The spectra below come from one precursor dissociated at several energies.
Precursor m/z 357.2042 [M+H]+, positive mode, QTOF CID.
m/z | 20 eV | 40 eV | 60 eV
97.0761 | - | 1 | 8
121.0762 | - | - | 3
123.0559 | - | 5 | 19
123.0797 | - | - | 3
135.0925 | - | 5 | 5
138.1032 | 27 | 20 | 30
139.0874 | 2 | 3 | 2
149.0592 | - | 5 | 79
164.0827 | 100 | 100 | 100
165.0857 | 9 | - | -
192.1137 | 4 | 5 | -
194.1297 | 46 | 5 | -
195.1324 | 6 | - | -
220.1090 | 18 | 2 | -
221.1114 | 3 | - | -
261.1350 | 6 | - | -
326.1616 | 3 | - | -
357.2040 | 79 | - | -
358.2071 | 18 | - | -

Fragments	220.1090 C11H14N3O2+, 194.1297 C10H16N3O+, 164.0827 C8H10N3O+, 138.1032 C7H12N3+, 123.0559 C6H7N2O+
Formula	C18H24N6O2
Smiles	CCc1cc(NC(=O)C2CC(=O)N(C)C2c2cnn(C)c2C)nc(C)n1
